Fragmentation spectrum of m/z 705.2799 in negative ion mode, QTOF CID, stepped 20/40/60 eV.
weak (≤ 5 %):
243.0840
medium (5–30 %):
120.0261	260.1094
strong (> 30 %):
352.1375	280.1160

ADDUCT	[2M-H]-
NEUTRAL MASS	353.1439
FORMULA	C18H21F2NO4
PRECURSOR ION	C36H41F4N2O8-
SMILES	O=C(O)CCN(Cc1cccc(F)c1F)C(=O)C1CC12CCOCC2
NAME	3-{N-[(2,3-difluorophenyl)methyl]-1-{6-oxaspiro[2.5]octan-1-yl}formamido}propanoic acid
